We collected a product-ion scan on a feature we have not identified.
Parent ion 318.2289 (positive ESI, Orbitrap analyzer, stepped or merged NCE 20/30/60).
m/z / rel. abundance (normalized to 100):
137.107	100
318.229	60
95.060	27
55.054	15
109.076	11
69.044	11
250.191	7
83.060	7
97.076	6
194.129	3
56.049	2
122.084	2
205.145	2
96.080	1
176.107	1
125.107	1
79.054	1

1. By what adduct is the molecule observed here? [M+H]+
2. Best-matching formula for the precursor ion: C17H28N5O+
3. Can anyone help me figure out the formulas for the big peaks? 250.191 C14H24N3O+; 137.107 C8H13N2+; 109.076 C6H9N2+; 97.076 C5H9N2+; 95.060 C5H7N2+; 83.060 C4H7N2+; 69.044 C3H5N2+; 55.054 C4H7+
4. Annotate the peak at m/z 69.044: C3H5N2+
5. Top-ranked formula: C17H27N5O
6. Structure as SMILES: CC(C)c1cnn(C)c1CNC1CC(Cn2ccnc2)CC1O
